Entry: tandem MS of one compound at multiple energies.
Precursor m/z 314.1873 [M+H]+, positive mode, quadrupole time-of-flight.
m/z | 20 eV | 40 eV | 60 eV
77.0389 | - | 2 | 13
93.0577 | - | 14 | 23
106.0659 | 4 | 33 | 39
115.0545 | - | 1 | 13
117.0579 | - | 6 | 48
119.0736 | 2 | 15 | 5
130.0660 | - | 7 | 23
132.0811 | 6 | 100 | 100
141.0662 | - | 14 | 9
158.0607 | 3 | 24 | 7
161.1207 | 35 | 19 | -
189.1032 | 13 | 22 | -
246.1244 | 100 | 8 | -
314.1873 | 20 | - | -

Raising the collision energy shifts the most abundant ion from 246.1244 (C13H16N3O2+) to 132.0811 (C9H10N+).
What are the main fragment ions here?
246.1244 C13H16N3O2+, 161.1207 C11H15N+, 141.0662 C6H9N2O2+, 132.0811 C9H10N+, 130.0660 C9H8N+, 119.0736 C8H9N+, 117.0579 C8H7N+, 115.0545 C9H7+
Best-fit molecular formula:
C18H23N3O2
Assigned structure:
Cn1c(CN(c2ccccc2)C2CCCC2)cc(=O)n(C)c1=O
